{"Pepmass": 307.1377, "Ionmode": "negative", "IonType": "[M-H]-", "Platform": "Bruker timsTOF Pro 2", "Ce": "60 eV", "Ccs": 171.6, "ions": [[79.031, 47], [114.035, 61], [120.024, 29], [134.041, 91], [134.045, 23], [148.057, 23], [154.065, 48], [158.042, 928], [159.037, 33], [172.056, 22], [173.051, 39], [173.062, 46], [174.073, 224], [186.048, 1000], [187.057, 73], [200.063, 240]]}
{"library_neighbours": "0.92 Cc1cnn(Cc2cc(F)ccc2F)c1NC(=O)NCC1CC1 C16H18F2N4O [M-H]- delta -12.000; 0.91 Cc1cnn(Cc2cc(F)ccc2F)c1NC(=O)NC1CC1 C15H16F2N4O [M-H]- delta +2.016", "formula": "C15H18F2N4O", "precursor_ion": "C15H17F2N4O-", "fragments": "200.063 C11H7FN3-; 186.048 C10H5FN3-; 174.073 C11H9FN-; 173.051 C10H6FN2-; 79.031 C4H3N2-", "smiles": "Cc1cnn(Cc2cc(F)ccc2F)c1NC(=O)NC(C)C"}
